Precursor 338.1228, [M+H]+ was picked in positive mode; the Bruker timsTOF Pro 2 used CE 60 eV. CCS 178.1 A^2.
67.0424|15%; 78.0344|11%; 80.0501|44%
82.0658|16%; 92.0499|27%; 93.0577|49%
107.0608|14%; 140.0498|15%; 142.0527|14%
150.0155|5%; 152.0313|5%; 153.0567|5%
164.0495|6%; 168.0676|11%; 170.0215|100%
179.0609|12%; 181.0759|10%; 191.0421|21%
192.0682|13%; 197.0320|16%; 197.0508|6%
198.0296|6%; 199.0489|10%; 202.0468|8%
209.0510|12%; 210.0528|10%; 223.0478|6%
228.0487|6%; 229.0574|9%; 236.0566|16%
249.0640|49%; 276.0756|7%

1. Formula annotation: C15H14F3N5O
2. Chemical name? 4-[(3S,4S)-3-methoxy-4-(1H-1,2,3-triazol-4-yl)pyrrolidin-1-yl]-2-(trifluoromethyl)benzonitrile
3. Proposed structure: COC1CN(c2ccc(C#N)c(C(F)(F)F)c2)CC1c1c[nH]nn1
